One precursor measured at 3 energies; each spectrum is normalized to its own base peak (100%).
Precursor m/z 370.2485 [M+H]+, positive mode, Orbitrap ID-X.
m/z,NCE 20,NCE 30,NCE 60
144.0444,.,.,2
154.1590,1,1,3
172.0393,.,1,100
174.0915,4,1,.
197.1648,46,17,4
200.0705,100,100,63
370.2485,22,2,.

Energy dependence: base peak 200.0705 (C12H10NO2+) at low CE -> 172.0393 (C10H6NO2+) at high CE.
Key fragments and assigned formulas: 200.0705 C12H10NO2+; 197.1648 C11H21N2O+; 172.0393 C10H6NO2+
What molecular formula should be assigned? C22H31N3O2
Compound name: Piboserod
Molecular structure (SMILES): CCCCN1CCC(CNC(=O)c2c3n(c4ccccc24)CCCO3)CC1
